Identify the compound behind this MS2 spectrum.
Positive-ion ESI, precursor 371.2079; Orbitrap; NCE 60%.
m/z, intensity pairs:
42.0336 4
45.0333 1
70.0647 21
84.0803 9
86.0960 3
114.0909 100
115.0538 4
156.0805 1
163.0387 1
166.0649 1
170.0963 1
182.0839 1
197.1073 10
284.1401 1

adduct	[M+H]+
formula	C20H26N4O3
smiles	Cn1cc(C2CN(C(=O)OCCN3CCOCC3)Cc3ccccc32)cn1
